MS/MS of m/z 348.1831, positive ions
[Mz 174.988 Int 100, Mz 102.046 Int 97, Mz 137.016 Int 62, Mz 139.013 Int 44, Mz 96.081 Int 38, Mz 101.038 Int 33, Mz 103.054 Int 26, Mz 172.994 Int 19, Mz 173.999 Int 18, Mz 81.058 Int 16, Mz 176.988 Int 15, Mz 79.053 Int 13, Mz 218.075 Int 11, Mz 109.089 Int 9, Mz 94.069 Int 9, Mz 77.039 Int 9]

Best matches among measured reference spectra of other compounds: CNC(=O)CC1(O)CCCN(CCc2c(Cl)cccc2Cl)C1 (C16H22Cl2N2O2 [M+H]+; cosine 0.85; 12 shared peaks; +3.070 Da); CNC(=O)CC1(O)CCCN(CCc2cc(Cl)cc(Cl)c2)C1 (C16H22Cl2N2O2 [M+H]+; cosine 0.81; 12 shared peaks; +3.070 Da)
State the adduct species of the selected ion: [M+H]+
Formula: C19H26ClN3O
Major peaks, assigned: 137.016 C8H6Cl+, 102.046 C8H6+, 96.081 C6H10N+
Functional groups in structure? secondary amine; benzene ring; pyrazole; aryl chloride
Best-matching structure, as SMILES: Cc1nn(C)c(C)c1C1OCCC1CNC(C)c1ccccc1Cl
Instrument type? Bruker timsTOF Pro 2
CE: 60 eV
CCS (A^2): 177.4
